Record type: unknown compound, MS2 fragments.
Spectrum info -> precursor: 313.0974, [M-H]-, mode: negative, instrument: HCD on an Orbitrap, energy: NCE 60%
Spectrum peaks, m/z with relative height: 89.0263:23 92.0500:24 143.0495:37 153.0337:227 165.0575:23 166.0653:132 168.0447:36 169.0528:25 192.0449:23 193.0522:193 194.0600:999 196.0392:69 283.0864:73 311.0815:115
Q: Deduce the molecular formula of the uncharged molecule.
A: C20H14N2O2
Q: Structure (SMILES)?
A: O=C(Nc1ccccc1)c1ccc2noc(-c3ccccc3)c2c1
